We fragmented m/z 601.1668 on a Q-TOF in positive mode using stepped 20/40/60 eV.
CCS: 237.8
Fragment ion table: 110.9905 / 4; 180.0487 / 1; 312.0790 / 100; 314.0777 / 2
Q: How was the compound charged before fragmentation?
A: [2M+Na]+
Q: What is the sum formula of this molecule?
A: C14H15N3O2S
Q: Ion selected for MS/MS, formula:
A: C28H30N6NaO4S2+
Q: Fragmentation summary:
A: 110.9905 C5H3OS+
Q: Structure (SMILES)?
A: O=C(c1ccsc1)N1CCCC1c1noc(C2CC2)n1
